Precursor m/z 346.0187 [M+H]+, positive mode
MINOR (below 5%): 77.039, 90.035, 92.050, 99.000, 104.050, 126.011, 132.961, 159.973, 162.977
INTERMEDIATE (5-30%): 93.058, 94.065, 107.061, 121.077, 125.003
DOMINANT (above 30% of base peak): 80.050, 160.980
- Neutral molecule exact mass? 345.0106
- Formulas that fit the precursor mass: C13H13Cl2N3O2S (+2.5 ppm), C13H12FNO5S2 (-7.7 ppm), C12H10F2N3O3PS (-9.9 ppm); 116 CHNOPSFCl formulas within 10 ppm
- Molecular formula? C13H13Cl2N3O2S
- Main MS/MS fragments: 126.011 C6H5ClN+, 121.077 C7H9N2+, 107.061 C6H7N2+, 93.058 C6H7N+, 92.050 C6H6N+, 90.035 C6H4N+, 77.039 C6H5+
- Total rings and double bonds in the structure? 8
- SMILES: Cn1nc(C2CC2)cc1S(=O)(=O)Nc1c(Cl)cccc1Cl
- MS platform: Bruker timsTOF Pro 2
- Which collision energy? 60 eV
- Collision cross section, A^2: 171.7
